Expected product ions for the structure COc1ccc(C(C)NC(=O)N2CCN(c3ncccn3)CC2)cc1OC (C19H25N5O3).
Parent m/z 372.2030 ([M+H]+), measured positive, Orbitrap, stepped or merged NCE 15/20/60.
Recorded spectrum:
Dominant (>30%): 165.0911. Intermediate (5-30%): 208.1196 150.0677 134.0728 133.0649 122.0716 105.0699. Minor (<5%): 135.0805 135.0442 121.0649 103.0542 79.0542.
